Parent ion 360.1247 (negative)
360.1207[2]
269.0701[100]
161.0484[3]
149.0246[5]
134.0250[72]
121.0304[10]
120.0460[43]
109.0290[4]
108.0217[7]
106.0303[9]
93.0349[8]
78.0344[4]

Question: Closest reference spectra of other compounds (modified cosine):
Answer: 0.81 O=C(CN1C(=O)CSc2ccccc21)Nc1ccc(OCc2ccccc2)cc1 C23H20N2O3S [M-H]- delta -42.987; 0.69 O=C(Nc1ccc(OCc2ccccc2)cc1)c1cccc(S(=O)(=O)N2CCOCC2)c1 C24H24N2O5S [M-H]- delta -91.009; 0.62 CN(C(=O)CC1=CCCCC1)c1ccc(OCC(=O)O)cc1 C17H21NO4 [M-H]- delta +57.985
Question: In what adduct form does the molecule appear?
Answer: [M-H]-
Question: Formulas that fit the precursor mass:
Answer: C22H19NO4 (+1.6 ppm), C23H15N5 (-2.1 ppm), C14H21ClF5N3 (-6.8 ppm), C18H21FN3O2P (-9.9 ppm); 83 CHNOPSFCl formulas within 10 ppm
Question: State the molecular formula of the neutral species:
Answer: C22H19NO4
Question: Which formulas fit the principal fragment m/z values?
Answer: 269.0701 C15H11NO4-; 149.0246 C8H5O3-; 134.0250 C7H4NO2-; 121.0304 C7H5O2-; 120.0460 C7H6NO-; 108.0217 C6H4O2-; 106.0303 C6H4NO-; 93.0349 C6H5O-
Question: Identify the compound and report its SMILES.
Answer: O=C(Nc1ccc(OCc2ccccc2)cc1)C1COc2ccccc2O1
Question: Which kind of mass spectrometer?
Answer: Bruker timsTOF Pro 2
Question: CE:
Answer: 20/40/60 eV combined
Question: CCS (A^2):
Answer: 200.2
